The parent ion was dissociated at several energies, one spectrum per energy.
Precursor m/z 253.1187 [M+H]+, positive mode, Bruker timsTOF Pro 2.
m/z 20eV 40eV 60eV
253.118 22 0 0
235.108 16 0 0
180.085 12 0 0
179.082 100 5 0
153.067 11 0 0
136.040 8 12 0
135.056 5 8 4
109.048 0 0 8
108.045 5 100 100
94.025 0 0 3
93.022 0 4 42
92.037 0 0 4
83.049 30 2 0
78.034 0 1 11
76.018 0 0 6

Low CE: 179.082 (C9H11N2O2+) most intense. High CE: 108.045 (C6H6NO+) most intense.
Key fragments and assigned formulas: 235.108 C12H15N2O3+; 179.082 C9H11N2O2+; 153.067 C7H9N2O2+; 136.040 C7H6NO2+; 108.045 C6H6NO+; 93.022 C5H3NO+; 83.049 C5H7O+; 78.034 C5H4N+. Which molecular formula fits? C12H16N2O4. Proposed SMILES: COc1ccnc(C(=O)NC(C)C(C)C(=O)O)c1.
